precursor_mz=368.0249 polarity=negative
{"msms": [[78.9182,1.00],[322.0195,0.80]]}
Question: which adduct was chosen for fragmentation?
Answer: [M+HCOO]-
Question: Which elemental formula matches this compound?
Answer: C13H14BrN3O2
Question: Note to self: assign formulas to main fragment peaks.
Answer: 322.0195 C13H13BrN3O2-, 78.9182 Br-
Question: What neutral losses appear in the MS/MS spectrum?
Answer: CH2O2 (formic acid from the adduct) to 322.0195
Question: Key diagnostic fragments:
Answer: 78.9182 = bromide
Question: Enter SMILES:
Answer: O=C(O)c1cc(Br)cc(NCCCn2cccn2)c1
Question: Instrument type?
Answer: Orbitrap ID-X
Question: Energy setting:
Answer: stepped or merged NCE 15/20/60
